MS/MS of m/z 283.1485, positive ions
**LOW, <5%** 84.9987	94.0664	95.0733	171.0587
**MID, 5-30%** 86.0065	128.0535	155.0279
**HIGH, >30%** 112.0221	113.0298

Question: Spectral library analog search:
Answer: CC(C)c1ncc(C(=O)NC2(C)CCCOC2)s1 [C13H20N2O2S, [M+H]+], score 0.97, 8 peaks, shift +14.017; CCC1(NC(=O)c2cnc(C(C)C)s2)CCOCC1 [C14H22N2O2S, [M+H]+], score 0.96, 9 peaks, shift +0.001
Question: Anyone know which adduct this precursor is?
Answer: [M+H]+
Question: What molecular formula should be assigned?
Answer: C14H22N2O2S
Question: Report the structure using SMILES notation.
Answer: CCCC1(NC(=O)c2cnc(C(C)C)s2)CCOC1
Question: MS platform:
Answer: Bruker timsTOF Pro 2
Question: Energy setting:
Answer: 60 eV
Question: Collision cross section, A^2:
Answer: 172.9
